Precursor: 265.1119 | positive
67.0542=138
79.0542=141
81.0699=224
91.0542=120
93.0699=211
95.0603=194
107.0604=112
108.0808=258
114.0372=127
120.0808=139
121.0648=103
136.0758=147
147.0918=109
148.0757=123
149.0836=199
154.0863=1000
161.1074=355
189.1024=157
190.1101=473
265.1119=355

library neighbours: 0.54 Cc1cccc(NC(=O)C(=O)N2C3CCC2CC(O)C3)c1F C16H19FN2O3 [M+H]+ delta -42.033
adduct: [M+H]+
candidate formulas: C12H22ClO2P (+0.1 ppm), C12H16N4OS (+0.5 ppm), C11H18ClFN2O2 (+2.0 ppm), C10H18FN2O3P (+2.7 ppm), C7H11F3N8 (-4.7 ppm); 9 CHNOPSFCl formulas within 5 ppm
formula: C12H16N4OS
fragments: 136.0758 C8H10NO+, 120.0808 C8H10N+, 108.0808 C7H10N+
smiles: CSCc1cn(Cc2noc3c2CCCC3)nn1
name: 3-({4-[(methylsulfanyl)methyl]-1H-1,2,3-triazol-1-yl}methyl)-4,5,6,7-tetrahydro-1,2-benzoxazole
instrument: Orbitrap ID-X
collision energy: 20% (normalized)
